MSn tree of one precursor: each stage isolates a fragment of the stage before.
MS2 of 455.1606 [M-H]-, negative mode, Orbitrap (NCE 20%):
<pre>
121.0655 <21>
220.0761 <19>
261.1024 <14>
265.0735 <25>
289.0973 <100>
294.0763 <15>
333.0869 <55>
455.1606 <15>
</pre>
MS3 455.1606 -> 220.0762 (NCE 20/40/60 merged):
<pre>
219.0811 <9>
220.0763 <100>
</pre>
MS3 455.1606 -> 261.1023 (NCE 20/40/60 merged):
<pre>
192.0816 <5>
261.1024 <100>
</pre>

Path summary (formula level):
C27H23N2O5- -(C10H10O4)-> C17H13N2O-
FORMULA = C27H24N2O5
CLASS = Biphenyls and derivatives
SMILES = Cc1noc(-c2ccc(-c3ccc(CC(=O)O)cc3)cc2)c1NC(=O)OC(C)c1ccccc1
